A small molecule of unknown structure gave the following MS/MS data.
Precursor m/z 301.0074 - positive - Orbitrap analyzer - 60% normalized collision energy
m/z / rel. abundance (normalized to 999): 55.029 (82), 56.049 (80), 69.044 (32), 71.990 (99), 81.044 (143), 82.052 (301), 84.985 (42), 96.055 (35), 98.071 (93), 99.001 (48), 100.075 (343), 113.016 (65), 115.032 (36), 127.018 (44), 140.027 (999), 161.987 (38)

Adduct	[M+H]+
Formula	C11H10Cl2N4S
Smiles	Cc1cc2n(n1)SC(Nc1cc(Cl)ccc1Cl)N2
